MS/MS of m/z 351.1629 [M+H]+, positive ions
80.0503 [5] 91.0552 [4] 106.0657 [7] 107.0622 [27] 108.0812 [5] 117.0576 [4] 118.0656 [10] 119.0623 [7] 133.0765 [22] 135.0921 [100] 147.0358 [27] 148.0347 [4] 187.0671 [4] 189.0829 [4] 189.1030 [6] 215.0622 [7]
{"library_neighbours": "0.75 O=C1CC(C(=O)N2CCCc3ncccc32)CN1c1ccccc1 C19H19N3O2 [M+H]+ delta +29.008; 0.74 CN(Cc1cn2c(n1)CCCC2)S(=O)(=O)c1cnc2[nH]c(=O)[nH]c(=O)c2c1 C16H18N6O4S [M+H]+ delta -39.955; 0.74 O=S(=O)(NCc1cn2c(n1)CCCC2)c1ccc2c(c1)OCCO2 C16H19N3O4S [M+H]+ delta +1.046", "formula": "C20H19FN4O", "fragments": "215.0622 C12H8FN2O+; 147.0358 C8H4FN2+; 135.0921 C8H11N2+; 133.0765 C8H9N2+; 118.0656 C8H8N+", "name": "3-fluoro-4-[3-(1,2,3,4-tetrahydro-1,5-naphthyridine-1-carbonyl)pyrrolidin-1-yl]benzonitrile", "smiles": "N#Cc1ccc(N2CCC(C(=O)N3CCCc4ncccc43)C2)c(F)c1", "instrument": "Bruker timsTOF Pro 2", "collision_energy": "60 eV"}
